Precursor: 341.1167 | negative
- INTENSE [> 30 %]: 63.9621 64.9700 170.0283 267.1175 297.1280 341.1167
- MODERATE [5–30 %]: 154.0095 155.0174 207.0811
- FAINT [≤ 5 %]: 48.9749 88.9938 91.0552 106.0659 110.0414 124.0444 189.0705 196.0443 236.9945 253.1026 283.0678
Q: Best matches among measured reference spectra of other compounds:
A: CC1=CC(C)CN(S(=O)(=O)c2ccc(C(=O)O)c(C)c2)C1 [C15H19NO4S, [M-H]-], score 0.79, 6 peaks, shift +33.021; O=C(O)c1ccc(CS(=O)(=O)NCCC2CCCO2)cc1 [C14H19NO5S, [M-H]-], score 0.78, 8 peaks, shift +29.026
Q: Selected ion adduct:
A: [M-H]-
Q: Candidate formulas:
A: C18H19ClN4O (-2.2 ppm), C15H22N2O5S (-2.8 ppm), C11H18F4N6S (-2.9 ppm), C23H18O3 (-4.7 ppm); 38 CHNOPSFCl formulas within 5 ppm
Q: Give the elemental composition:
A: C15H22N2O5S
Q: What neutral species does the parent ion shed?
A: CO2 (carbon dioxide) to 297.1280
Q: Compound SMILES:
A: O=S(=O)(NCCN1CCCOCC1)c1ccc(C(=O)O)cc1C
Q: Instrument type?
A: Orbitrap ID-X
Q: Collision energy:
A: merged NCE 20/30/60
